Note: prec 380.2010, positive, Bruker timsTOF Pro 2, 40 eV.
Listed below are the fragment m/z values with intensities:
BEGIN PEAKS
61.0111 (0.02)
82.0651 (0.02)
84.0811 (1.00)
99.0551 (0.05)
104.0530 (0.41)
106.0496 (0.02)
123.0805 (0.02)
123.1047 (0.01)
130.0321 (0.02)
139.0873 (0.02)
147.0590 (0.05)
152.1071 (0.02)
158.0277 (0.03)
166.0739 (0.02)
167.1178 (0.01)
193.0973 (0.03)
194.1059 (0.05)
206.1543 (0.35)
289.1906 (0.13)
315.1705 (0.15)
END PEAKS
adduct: [M+H]+
formula: C19H29N3O3S
smiles: CSCCC(NC(N)=O)C(=O)N1CCC(Oc2cc(C)ccc2C)CC1
